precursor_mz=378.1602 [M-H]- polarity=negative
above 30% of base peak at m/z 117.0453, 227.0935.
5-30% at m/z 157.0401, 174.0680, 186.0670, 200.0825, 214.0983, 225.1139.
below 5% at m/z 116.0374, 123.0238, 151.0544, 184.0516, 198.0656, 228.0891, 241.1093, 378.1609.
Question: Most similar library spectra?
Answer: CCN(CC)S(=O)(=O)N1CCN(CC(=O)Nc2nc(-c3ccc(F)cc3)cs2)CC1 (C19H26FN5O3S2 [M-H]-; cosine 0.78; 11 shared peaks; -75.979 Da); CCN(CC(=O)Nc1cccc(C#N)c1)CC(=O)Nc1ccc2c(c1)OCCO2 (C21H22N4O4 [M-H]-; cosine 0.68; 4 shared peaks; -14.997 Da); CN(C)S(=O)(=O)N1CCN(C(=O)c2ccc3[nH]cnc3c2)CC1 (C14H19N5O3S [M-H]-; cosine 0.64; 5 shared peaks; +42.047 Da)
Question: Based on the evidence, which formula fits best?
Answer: C17H25N5O3S
Question: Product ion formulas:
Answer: 227.0935 C12H11N4O-; 225.1139 C13H13N4-; 117.0453 C7H5N2-
Question: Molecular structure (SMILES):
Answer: CCN(CC)S(=O)(=O)N1CCN(CC(=O)Nc2ccc(C#N)cc2)CC1
Question: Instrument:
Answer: Bruker timsTOF Pro 2
Question: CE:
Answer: 40 eV
Question: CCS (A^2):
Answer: 201.7
